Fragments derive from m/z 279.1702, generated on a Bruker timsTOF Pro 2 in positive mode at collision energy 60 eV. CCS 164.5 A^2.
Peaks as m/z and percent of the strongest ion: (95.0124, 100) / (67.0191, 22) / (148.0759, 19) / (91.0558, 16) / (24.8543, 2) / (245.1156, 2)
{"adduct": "[M+H]+", "formula": "C15H22N2O3", "smiles": "COC1CC(CN2CCCC2)N(C(=O)c2ccco2)C1"}
